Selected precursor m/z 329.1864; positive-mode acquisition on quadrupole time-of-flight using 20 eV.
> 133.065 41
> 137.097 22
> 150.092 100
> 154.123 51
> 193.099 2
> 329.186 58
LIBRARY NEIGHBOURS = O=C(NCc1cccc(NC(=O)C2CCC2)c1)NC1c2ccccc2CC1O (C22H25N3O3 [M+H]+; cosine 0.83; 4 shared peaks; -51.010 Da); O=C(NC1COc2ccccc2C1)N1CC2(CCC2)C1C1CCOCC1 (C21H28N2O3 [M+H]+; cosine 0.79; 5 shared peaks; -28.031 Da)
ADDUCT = [M+H]+
NEUTRAL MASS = 328.1787
CANDIDATE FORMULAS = C19H24N2O3 (+1.3 ppm), C9H25FN8O2S (-4.3 ppm), C12H21FN8O2 (+6.0 ppm), C17H23F3N2O (+8.8 ppm); 37 CHNOPSFCl formulas within 10 ppm
FORMULA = C19H24N2O3
PRECURSOR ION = C19H25N2O3+
RDBE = 9
SMILES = O=C(NC1COc2ccccc2C1)NC1C2CCOC2C12CCC2
NAME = 1-(3,4-dihydro-2H-1-benzopyran-3-yl)-3-{4-oxaspiro[bicyclo[3.2.0]heptane-6,1'-cyclobutan]-7-yl}urea
